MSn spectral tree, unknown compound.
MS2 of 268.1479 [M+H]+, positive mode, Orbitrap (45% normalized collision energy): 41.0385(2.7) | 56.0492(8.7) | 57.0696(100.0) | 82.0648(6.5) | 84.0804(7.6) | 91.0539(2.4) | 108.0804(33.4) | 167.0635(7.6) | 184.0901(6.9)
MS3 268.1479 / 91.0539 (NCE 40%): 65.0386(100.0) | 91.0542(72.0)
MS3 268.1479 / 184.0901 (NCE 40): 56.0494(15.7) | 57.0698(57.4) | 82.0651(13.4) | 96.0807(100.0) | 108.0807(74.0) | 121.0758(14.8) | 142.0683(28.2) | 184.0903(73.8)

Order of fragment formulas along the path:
C13H22N3OS+, minus C5H8O gives C8H14N3S+
formula: C13H21N3OS
smiles: N1CCC(c2cnc(NC(=O)C(C)(C)C)s2)CC1
